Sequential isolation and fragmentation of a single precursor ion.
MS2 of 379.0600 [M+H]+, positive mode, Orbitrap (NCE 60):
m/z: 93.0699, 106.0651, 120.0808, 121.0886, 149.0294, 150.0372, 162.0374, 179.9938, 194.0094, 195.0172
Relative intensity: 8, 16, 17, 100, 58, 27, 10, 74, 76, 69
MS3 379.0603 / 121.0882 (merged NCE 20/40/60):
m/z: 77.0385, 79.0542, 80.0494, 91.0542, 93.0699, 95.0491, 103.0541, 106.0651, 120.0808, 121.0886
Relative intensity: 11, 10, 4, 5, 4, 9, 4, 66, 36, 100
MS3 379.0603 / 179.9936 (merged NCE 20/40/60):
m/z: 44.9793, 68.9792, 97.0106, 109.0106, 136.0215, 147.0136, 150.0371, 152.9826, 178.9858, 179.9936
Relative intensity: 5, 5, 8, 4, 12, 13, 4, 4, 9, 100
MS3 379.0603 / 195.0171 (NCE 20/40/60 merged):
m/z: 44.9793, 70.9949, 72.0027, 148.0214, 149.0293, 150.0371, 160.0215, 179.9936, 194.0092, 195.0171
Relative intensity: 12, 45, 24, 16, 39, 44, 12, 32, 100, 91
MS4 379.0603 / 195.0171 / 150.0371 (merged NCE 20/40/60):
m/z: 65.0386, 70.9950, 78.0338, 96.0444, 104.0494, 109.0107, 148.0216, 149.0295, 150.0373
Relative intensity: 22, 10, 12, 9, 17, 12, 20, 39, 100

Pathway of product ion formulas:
C17H19N2O2S3+, minus C9H8NO2S3 gives C8H11N+
C17H19N2O2S3+, minus C9H13NO2S gives C8H6NS2+
C17H19N2O2S3+, minus C8H10NO2S gives C9H9NS2+, minus CHS gives C8H8NS+
Molecular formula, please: C17H18N2O2S3. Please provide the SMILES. Cc1cc(C)cc(NS(=O)(=O)c2cc(-c3nc(C)cs3)sc2C)c1.
